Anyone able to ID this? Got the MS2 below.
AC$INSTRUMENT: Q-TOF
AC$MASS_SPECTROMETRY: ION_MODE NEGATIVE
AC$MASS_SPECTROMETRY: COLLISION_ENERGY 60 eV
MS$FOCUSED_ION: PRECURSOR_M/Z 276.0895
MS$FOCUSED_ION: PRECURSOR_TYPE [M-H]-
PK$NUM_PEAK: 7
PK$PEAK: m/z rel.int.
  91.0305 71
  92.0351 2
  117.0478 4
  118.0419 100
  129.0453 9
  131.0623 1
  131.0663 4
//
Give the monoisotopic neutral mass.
277.0964
Major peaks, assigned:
129.0453 C8H5N2-; 118.0419 C6H4N3-; 117.0478 C7H5N2-; 91.0305 C5H3N2-
To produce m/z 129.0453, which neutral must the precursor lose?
C7H5N3O
Which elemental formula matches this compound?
C15H11N5O
Rings/DBs:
13
Best-matching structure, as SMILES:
N#Cc1cncc(NC(=O)Cc2c[nH]c3ncccc23)c1
